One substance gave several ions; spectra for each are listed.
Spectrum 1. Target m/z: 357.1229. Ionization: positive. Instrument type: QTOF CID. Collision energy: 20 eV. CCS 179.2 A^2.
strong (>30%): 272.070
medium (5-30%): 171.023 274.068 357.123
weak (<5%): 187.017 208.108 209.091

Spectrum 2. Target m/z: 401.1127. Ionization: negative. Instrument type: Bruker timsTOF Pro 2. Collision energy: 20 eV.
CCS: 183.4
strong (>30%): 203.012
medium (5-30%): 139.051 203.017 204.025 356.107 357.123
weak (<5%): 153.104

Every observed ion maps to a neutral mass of 356.1156 from 357.1229 as [M+H]+, 356.1145 from 401.1127 as [M+HCOO]-.
1. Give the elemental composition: C14H20N4O5S
2. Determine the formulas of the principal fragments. from the [M+HCOO]- precursor, 357.123 C14H21N4O5S-; 203.012 C6H7N2O4S-; 153.104 C8H13N2O-; 139.051 C6H7N2O2-
3. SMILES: Cn1cc(S(=O)(=O)N2CCCC2C(=O)NC2CC2)c(=O)n(C)c1=O
4. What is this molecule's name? N-cyclopropyl-1-[(1,3-dimethyl-2,4-dioxo-1,2,3,4-tetrahydropyrimidin-5-yl)sulfonyl]pyrrolidine-2-carboxamide
